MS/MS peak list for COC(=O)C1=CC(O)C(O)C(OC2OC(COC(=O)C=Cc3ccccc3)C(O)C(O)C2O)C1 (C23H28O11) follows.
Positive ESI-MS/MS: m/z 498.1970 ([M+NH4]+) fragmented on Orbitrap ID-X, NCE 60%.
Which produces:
69.033:3% C4H5O+
81.033:6% C5H5O+
85.028:3% C4H5O2+
97.028:4% C5H5O2+
103.054:28% C8H7+
131.049:100% C9H7O+
